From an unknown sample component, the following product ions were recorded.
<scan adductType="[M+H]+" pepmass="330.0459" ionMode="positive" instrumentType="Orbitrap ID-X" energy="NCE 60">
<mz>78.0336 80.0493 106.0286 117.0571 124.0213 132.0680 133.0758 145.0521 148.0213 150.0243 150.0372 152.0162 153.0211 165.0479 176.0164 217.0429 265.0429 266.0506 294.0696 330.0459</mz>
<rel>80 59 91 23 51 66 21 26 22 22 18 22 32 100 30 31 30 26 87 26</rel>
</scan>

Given [M+H]+, one obtains M = 330.0459 - 1.0073 = 329.0386 Da.
Within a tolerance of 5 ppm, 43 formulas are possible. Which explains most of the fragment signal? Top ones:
C15H12N3O2PS -0.5 ppm, 90%
C16H12ClN3OS -1.0 ppm, 100%
C13H13ClFN3O2S -4.5 ppm, 100%
Coverage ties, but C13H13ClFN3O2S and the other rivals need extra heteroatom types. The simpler C16H12ClN3OS is right (-1.0 ppm; RDBE 12).
Reading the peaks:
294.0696 C16H12N3OS+, loss of hydrogen chloride (ClH)
217.0429 C11H9N2OS+, loss of C5H4ClN
106.0286 C6H4NO+, loss of C10H9ClN2S
80.0493 C5H6N+, loss of C11H7ClN2OS
78.0336 C5H4N+, loss of C11H9ClN2OS
Cleaved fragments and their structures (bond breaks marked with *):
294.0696 *c1ccc(Nc2nc(C)c(C(=O)c3ccncc3)s2)cc1
217.0429 *C(=O)c1sc(Nc2ccc(*)cc2)nc1C
106.0286 *C(=O)c1ccncc1
80.0493 *c1ccncc1
Record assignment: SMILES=c1(Nc2nc(C)c(C(=O)c3ccncc3)s2)ccc(Cl)cc1; formula=C16H12ClN3OS
Isomers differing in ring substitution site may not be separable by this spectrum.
